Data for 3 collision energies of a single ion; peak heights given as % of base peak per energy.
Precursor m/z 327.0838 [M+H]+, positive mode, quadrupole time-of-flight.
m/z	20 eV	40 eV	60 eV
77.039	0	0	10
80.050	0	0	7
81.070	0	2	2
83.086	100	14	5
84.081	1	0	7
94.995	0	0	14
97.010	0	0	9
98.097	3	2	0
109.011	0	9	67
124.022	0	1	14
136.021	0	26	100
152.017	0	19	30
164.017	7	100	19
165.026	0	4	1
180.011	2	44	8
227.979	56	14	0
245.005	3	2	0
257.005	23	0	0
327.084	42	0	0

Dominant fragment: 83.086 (C6H11+) at low energy, 136.021 (C7H6NS+) at high energy.
What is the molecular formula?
C14H18N2O3S2
Identify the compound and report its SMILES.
Cn1c(=O)sc2cc(S(=O)(=O)N3CCCC3(C)C)ccc21
